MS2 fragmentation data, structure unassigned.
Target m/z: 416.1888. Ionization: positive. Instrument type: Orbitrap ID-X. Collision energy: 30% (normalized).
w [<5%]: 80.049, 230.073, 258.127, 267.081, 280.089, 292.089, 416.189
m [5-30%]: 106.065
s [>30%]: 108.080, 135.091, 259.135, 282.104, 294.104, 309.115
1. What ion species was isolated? [M+H]+
2. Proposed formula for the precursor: C26H27ClN3+
3. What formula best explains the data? C26H26ClN3
4. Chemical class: Organoheterocyclic compounds > Benzocycloheptapyridines
5. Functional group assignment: tertiary amine; benzene ring; pyridine; aryl chloride
6. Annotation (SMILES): Cc1cncc(CN2CCC(=C3c4ccc(Cl)cc4CCc4cccnc43)CC2)c1
7. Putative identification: Rupatadine
